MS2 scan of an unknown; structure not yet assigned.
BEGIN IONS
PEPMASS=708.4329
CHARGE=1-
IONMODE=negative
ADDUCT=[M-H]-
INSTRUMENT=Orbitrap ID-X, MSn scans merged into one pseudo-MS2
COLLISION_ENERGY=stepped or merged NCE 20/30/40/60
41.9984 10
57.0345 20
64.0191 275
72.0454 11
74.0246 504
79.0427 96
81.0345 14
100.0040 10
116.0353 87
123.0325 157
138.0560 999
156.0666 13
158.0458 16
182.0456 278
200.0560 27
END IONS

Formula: C38H63NO11
Which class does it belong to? Prenol lipids / Triterpenoids
Compound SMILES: CC(O)(CC(=O)NCC(=O)O)CC(=O)OC1C(O)CC2(C)C3=C(CCC2C1(C)C)C1(C)CCC(C(CO)CCC(O)C(C)(C)O)C1(C)C(O)C3
So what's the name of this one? Fasciculic acid C
